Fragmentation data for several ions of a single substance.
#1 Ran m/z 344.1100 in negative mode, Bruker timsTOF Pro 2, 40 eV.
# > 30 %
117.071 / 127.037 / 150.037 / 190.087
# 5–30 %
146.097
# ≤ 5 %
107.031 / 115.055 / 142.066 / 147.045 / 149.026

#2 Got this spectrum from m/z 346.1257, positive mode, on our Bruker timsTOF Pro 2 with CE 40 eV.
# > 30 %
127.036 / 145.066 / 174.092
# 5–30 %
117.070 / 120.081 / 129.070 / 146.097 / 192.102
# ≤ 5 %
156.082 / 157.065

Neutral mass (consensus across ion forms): 345.1173 from 344.1100 as [M-H]-, 345.1184 from 346.1257 as [M+H]+
Formula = C19H17F2NO3
Fragments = from the [M+H]+ precursor, 192.102 C11H14NO2+; 146.097 C10H12N+; 129.070 C10H9+; 127.036 C7H5F2+; 117.070 C9H9+
Name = rac-(3R,4R)-1-[2-(2,6-difluorophenyl)acetyl]-4-phenylpyrrolidine-3-carboxylic acid
Smiles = O=C(O)C1CN(C(=O)Cc2c(F)cccc2F)CC1c1ccccc1
